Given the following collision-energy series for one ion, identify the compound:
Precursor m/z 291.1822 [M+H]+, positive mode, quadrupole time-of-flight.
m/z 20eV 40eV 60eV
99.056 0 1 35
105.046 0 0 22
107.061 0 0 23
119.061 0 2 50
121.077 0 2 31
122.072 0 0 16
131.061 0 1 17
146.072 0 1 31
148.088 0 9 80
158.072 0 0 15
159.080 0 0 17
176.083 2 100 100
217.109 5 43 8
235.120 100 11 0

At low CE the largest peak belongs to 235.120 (C11H15N4O2+); by high CE, 176.083 (C9H10N3O+) is largest.
Note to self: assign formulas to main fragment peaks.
235.120 C11H15N4O2+, 217.109 C11H13N4O+, 176.083 C9H10N3O+, 158.072 C9H8N3+, 148.088 C8H10N3+, 146.072 C8H8N3+, 131.061 C8H7N2+, 122.072 C6H8N3+
Deduce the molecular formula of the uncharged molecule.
C15H22N4O2
Any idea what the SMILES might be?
C(C)(C)(C)N(C)C(=O)c1cc(N2CCNC(=O)C2)ccn1
What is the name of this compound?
N-tert-butyl-N-methyl-4-(3-oxopiperazin-1-yl)pyridine-2-carboxamide
